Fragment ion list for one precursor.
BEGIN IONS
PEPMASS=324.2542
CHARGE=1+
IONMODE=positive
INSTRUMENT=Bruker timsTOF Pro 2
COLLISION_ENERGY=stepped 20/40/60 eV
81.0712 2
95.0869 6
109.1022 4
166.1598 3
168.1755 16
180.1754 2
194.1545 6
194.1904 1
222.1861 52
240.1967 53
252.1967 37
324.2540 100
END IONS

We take [M+H]+, so the intact neutral weighs 324.2542 - 1.0073 = 323.2469 Da.
Entry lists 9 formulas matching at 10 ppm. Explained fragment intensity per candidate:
C12H33N7OS +0.6 ppm, 59%
C19H33NO3 +2.7 ppm, 94%
C13H34N5O2P +5.9 ppm, 58%
C12H30FN7O2 +7.5 ppm, 58%
A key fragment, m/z 194.1904, matches C13H24N+ derived from C19H33NO3 and has no counterpart in C12H33N7OS.
C19H33NO3 accounts for the largest share of fragment intensity and is selected (+2.7 ppm, RDBE 4).
How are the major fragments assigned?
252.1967 C15H26NO2+, loss of C4H8O
240.1967 C14H26NO2+, loss of C5H8O
222.1861 C14H24NO+, loss of C5H10O2
194.1545 C12H20NO+, loss of C7H14O2
168.1755 C11H22N+, loss of C8H12O3
109.1022 C8H13+, loss of C11H21NO3
95.0869 C7H11+, loss of C12H23NO3
Output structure O=C(CCOC1CCOCC1)N1CCCC2(CCCCCC2)C1, formula C19H33NO3.
